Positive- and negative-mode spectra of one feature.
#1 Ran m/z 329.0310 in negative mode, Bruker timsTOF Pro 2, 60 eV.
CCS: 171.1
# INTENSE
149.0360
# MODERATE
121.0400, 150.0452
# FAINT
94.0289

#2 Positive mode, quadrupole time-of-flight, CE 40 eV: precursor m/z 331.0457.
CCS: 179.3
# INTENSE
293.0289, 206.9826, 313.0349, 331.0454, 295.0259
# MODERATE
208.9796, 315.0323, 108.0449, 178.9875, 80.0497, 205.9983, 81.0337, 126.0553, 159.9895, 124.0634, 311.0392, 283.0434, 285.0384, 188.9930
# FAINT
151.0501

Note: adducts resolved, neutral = 330.0383 from 329.0310 as [M-H]-, 330.0384 from 331.0457 as [M+H]+.
1. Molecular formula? C14H10ClF3N2O2
2. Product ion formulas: from the [M+H]+ precursor, 313.0349 C14H9ClF3N2O+; 293.0289 C14H8ClF2N2O+; 206.9826 C8H3ClF3O+; 178.9875 C7H3ClF3+; 108.0449 C6H6NO+
3. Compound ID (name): 3-chloro-N-(5-methyl-6-oxo-1,6-dihydropyridin-3-yl)-5-(trifluoromethyl)benzamide
4. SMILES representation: Cc1cc(NC(=O)c2cc(Cl)cc(C(F)(F)F)c2)c[nH]c1=O
